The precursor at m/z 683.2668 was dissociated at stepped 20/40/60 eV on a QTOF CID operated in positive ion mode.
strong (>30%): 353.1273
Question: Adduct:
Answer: [2M+Na]+
Question: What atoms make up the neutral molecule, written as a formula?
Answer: C18H19FN2O3
Question: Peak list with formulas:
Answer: 353.1273 C18H19FN2NaO3+
